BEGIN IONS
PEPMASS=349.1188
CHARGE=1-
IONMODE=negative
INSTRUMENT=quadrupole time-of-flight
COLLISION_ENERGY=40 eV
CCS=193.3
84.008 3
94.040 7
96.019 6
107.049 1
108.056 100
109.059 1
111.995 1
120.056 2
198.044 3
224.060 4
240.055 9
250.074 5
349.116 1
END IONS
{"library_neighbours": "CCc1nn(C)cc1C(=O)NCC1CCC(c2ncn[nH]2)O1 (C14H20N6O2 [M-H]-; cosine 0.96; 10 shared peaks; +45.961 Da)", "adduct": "[M-H]-", "neutral_mass": "350.1258", "formula": "C15H19ClN6O2", "smiles": "CN(C)c1ncc(C(=O)NCC2CCC(c3ncn[nH]3)O2)cc1Cl"}
